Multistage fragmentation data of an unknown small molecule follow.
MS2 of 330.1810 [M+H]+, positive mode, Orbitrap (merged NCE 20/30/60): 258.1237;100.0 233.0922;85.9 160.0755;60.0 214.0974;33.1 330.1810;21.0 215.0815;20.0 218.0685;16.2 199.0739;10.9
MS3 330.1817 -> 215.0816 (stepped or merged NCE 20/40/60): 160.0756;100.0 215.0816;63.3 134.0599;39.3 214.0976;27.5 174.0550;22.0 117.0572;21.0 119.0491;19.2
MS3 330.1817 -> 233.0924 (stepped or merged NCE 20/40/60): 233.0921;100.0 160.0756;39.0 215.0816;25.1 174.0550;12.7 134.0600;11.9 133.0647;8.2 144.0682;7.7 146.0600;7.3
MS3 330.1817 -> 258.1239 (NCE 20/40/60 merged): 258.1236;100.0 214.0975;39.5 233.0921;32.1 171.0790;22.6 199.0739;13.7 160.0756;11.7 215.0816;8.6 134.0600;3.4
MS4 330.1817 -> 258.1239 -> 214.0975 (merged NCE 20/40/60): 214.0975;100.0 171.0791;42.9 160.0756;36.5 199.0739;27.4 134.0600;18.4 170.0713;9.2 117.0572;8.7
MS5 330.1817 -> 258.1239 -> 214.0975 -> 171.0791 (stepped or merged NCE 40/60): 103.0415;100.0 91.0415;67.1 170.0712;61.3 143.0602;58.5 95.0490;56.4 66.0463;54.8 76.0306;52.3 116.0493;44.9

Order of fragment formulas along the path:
C18H24N3O3+ -(C6H13NO)-> C12H11N2O2+
C18H24N3O3+ -(C4H8O)-> C14H16N3O2+ -(C2H4O)-> C12H12N3O+ -(C2H3O)-> C10H9N3+
formula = C18H23N3O3
smiles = COc1cccc(-c2nc(C(=O)N3CCOCC3(C)C)c(C)[nH]2)c1
